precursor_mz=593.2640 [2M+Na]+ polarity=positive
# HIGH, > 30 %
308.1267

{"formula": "C17H19NO3", "rdbe": "9", "instrument": "Bruker timsTOF Pro 2", "collision_energy": "stepped 20/40/60 eV", "ccs": "249.8"}
